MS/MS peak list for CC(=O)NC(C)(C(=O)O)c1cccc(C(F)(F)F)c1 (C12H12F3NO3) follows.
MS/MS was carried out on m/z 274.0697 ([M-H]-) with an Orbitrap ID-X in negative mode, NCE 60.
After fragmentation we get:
intense (30-100%): m/z 145.0266 [C7H4F3-]
moderate (5-30%): m/z 41.0028 [C2HO-]	41.9981 [CNO-]	57.0341 [C3H5O-]	58.0293 [C2H4NO-]	84.0450 [C4H6NO-]	147.0612	189.0165
faint (0-5%): m/z 127.0549	159.0424 [C8H6F3-]
